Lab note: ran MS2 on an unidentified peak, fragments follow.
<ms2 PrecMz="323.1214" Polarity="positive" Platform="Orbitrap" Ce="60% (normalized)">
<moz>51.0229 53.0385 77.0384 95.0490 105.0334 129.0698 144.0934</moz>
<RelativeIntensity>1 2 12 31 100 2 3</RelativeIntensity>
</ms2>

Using [M+H]+, the arithmetic 323.1214 - 1.0073 gives 322.1141 Da for M.
There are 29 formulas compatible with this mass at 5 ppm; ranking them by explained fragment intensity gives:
C19H18N2OS +0.4 ppm, 100%
C11H14N8O4 +1.0 ppm, 100%
C18H20ClFO2 +1.7 ppm, 100%
Tied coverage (C19H18N2OS / C11H14N8O4). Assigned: C19H18N2OS | +0.4 ppm | RDBE 12
Assigned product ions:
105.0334 C7H5O+, loss of C12H14N2S; benzoyl
77.0384 C6H5+, loss of C13H14N2OS; phenyl
Substructure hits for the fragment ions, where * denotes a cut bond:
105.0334 *C(=O)c1ccccc1
77.0384 *c1ccccc1
Identified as INH6 (C19H18N2OS); SMILES: Cc1cc(C)c(-c2csc(NC(=O)c3ccccc3)n2)c(C)c1
